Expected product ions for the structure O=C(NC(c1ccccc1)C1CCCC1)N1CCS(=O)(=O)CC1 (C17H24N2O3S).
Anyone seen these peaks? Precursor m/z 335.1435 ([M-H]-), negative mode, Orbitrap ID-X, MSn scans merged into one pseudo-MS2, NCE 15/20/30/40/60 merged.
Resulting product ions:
s, >30%	63.962 [O2S-]
m, 5-30%	134.028 [C4H8NO2S-], 64.970 [HO2S-]
w, <5%	335.145 [C17H23N2O3S-]
